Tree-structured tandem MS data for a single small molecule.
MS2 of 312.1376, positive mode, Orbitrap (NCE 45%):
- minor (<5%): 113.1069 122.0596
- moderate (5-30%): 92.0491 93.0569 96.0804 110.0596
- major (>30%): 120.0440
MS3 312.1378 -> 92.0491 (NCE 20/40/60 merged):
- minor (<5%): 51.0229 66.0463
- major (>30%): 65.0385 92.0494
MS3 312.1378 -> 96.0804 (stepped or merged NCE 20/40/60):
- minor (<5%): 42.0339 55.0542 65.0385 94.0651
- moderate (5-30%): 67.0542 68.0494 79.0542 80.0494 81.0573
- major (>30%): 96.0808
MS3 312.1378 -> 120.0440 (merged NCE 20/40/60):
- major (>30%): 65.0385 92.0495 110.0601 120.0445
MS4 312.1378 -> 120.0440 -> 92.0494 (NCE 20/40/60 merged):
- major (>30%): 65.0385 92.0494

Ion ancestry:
C14H22N3O3S+ -(C8H16N2O3S)-> C6H6N+
C14H22N3O3S+ -(C8H12N2O3S)-> C6H10N+
C14H22N3O3S+ -(C7H16N2O2S)-> C7H6NO+ -(CO)-> C6H6N+
Question: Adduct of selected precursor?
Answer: [M+H]+
Question: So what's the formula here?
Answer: C14H21N3O3S
Question: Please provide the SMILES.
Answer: Cc1ncccc1C(=O)NCC1CCN(S(C)(=O)=O)CC1
